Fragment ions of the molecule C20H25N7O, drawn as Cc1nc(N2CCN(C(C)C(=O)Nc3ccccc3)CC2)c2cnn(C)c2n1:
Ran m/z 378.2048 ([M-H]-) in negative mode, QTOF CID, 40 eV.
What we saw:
big peaks, over 30%: [162.0788 [C7H8N5-]]
mid-size peaks, 5 to 30%: [92.0511 [C6H6N-] 259.1688 [C13H19N6-] 188.0941 [C9H10N5-] 231.1358 [C11H15N6-] 121.0516 189.1017 [C11H13N2O-] 146.0612 [C9H8NO-]]
small peaks, up to 5%: [96.0450 [C5H6NO-]]
CCS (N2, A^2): 203.5
